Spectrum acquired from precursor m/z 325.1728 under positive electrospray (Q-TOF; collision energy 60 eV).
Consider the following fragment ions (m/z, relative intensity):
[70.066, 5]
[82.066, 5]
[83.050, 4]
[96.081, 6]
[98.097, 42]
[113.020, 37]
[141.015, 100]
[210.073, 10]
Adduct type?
[M+H]+
If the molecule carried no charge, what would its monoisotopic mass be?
324.1649
Major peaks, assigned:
141.015 C7H3F2O+; 113.020 C6H3F2+; 98.097 C6H12N+
Annotation, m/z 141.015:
C7H3F2O+
Formula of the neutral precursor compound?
C17H22F2N2O2
Present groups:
amide, tertiary amine, benzene ring, piperidine, aryl fluoride
Candidate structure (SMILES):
O=C(NC1CCN(CC2CCOC2)CC1)c1cc(F)cc(F)c1
Record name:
3,5-difluoro-N-{1-[(oxolan-3-yl)methyl]piperidin-4-yl}benzamide
